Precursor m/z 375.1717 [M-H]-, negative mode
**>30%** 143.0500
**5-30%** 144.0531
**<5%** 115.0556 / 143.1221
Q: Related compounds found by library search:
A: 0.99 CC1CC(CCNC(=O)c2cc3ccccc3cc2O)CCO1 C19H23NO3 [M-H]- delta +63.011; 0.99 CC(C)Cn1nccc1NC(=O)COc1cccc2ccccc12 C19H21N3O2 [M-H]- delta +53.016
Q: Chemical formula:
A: C23H24N2O3
Q: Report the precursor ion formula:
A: C23H23N2O3-
Q: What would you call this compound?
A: N-{4-[(dimethylcarbamoyl)methyl]phenyl}-2-(naphthalen-1-yloxy)propanamide
Q: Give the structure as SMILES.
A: CC(Oc1cccc2ccccc12)C(=O)Nc1ccc(CC(=O)N(C)C)cc1
Q: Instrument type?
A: Bruker timsTOF Pro 2
Q: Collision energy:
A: 60 eV
Q: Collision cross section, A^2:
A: 204.2
